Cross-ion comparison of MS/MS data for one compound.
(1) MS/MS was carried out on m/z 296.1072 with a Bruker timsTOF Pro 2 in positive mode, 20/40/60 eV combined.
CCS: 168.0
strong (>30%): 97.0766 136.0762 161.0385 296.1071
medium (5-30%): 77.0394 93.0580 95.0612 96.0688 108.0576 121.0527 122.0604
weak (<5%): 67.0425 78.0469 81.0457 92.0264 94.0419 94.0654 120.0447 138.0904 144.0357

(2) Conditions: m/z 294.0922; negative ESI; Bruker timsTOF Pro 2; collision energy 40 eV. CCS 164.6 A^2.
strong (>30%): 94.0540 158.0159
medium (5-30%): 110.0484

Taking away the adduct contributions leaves 295.0999 from 296.1072 as [M+H]+, 295.0995 from 294.0922 as [M-H]-.
{"formula": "C13H17N3O3S", "fragments": "from the [M-H]- precursor, 94.0540 C5H6N2-", "smiles": "COc1ccc(N(C)S(=O)(=O)c2c(C)n[nH]c2C)cc1"}
